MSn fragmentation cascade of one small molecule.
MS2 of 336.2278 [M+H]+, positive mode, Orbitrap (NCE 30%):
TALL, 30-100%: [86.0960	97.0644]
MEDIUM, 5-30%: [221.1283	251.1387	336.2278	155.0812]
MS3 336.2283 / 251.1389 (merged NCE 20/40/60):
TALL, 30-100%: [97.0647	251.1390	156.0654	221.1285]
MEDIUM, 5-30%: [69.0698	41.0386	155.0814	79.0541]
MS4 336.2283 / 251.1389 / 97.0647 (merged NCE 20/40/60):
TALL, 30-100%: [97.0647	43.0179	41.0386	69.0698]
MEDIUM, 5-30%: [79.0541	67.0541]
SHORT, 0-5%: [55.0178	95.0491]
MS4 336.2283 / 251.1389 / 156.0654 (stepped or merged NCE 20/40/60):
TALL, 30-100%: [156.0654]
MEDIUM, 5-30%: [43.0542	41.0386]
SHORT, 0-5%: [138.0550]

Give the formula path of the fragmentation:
C18H30N3O3+, minus C5H11N gives C13H19N2O3+, minus C7H10N2O2 gives C6H9O+
1. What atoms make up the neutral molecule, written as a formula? C18H29N3O3
2. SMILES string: CC(C)c1cc(C(=O)NCC2(N3CCCCC3)CCOCC2)no1
